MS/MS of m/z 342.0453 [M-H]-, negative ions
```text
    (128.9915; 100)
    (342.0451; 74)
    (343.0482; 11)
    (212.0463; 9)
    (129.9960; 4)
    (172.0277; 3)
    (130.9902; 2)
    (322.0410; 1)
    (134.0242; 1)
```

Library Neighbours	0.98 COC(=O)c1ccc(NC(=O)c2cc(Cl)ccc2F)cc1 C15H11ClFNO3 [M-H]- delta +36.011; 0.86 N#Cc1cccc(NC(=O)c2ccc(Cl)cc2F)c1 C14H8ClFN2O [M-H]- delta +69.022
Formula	C17H11ClFN3O2
Smiles	O=C(Nc1cccc(Oc2cnccn2)c1)c1cc(Cl)ccc1F
Name	5-chloro-2-fluoro-N-[3-(pyrazin-2-yloxy)phenyl]benzamide
Instrument	Bruker timsTOF Pro 2
Collision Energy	20/40/60 eV combined
Ccs	182.2
